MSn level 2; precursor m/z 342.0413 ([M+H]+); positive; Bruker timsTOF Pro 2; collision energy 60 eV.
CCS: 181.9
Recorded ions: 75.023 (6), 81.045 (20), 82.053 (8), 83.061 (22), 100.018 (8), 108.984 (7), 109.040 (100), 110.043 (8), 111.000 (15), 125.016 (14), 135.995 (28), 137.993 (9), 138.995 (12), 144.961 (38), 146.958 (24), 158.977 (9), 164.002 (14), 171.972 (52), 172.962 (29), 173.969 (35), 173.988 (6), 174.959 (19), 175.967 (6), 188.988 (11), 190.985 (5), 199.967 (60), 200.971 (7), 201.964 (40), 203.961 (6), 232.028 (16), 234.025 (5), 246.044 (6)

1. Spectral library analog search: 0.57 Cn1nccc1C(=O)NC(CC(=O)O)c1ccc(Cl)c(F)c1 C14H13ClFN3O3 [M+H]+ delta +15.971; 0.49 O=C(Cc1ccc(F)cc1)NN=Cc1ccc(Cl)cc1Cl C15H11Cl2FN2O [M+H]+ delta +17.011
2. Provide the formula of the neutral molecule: C14H13Cl2N3O3
3. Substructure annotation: ester; amide; methoxy; benzene ring; pyrazole; aryl chloride
4. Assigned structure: COC(=O)C(NC(=O)c1ccnn1C)c1ccc(Cl)cc1Cl
